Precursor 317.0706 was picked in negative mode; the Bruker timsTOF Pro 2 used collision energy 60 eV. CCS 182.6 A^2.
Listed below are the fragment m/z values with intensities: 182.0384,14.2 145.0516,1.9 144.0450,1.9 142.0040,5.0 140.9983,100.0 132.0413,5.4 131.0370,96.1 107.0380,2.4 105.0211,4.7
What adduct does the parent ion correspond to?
[M-H]-
MONOISOTOPIC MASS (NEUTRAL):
318.0771
Molecular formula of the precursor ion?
C16H14ClN2O3-
Product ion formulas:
182.0384 C9H9ClNO-
Determine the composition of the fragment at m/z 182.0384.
C9H9ClNO-
Lost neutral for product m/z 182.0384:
C7H5NO2
Deduce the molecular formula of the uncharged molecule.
C16H15ClN2O3
double_bond_equivalents:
10
Contained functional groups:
amide; benzene ring; pyridine; aryl chloride
Canonical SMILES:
Cc1cc(=O)c(C(=O)N2CC(C)Oc3c(Cl)cccc32)c[nH]1
